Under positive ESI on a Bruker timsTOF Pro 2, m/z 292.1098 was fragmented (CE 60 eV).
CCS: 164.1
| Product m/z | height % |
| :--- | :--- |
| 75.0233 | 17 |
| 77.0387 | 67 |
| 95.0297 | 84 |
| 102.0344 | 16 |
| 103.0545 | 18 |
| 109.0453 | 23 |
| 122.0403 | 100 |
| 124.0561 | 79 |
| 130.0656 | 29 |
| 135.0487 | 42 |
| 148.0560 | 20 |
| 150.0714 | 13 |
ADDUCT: [M+H]+
NEUTRAL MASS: 291.1019
PRECURSOR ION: C14H15FN3O3+
FRAGMENTS: 148.0560 C9H7FN+, 135.0487 C8H6FN+, 130.0656 C9H8N+, 124.0561 C7H7FN+, 122.0403 C7H5FN+, 109.0453 C7H6F+, 95.0297 C6H4F+, 77.0387 C6H5+
DIAGNOSTIC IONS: 109.0453 = fluorobenzyl; 77.0387 = phenyl
FORMULA: C14H14FN3O3
RDBE: 9
GROUPS: lactam; methoxy; benzene ring; aryl fluoride
SMILES: c1ccc(N2CC(c3nc(COC)no3)CC2=O)c(F)c1
